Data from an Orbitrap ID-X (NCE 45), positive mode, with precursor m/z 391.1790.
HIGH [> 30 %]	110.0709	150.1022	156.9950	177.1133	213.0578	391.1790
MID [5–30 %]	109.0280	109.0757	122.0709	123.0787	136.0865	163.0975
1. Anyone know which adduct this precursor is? [M+H]+
2. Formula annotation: C19H26N4O3S
3. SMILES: CCCCOc1ccc(S(=O)(=O)N2CCN(c3ncncc3C)CC2)cc1
